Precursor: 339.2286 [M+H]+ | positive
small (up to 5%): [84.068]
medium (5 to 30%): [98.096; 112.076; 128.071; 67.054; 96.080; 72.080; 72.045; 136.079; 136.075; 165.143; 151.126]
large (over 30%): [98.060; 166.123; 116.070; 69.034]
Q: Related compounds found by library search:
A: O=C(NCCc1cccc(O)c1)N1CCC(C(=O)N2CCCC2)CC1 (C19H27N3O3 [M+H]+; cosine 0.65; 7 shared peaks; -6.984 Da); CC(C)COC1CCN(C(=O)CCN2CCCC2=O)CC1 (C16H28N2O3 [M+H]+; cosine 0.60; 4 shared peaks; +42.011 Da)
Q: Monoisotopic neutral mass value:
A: 338.2206
Q: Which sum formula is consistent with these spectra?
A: C18H30N2O4
Q: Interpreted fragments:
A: 166.123 C10H16NO+; 128.071 C6H10NO2+; 116.070 C5H10NO2+; 112.076 C6H10NO+; 98.096 C6H12N+; 98.060 C5H8NO+; 69.034 C4H5O+; 67.054 C5H7+
Q: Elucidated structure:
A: C1COCCC1OCCC(=O)N1CCN(C(=O)C2CC2)CC1(C)C
Q: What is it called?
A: 1-(4-cyclopropanecarbonyl-2,2-dimethylpiperazin-1-yl)-3-(oxan-4-yloxy)propan-1-one
Q: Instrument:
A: Bruker timsTOF Pro 2
Q: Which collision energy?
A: 60 eV
Q: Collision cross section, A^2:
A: 190.8
